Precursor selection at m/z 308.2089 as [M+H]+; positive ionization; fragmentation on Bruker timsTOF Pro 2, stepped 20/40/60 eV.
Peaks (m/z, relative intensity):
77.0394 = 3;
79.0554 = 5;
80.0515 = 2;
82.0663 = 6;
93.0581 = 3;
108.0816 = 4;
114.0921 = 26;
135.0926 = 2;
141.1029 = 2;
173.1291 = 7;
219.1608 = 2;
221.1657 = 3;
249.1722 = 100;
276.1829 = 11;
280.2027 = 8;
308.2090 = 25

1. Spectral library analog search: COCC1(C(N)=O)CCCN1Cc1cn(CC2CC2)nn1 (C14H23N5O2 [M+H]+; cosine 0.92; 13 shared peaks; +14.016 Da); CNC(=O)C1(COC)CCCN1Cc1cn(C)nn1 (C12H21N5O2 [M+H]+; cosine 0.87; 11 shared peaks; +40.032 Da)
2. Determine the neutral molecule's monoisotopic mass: 307.2008
3. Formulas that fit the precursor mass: C12H26FN5O3 (-1.1 ppm), C15H25N5O2 (+2.6 ppm), C12H29N5O2S (-8.4 ppm); 9 CHNOPSFCl formulas within 10 ppm
4. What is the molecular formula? C15H25N5O2
5. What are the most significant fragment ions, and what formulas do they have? 276.1829 C14H22N5O+, 249.1722 C13H21N4O+, 114.0921 C6H12NO+
6. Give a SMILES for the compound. n1nn(CC2CC2)cc1CN1CCCC1(COC)C(=O)NC
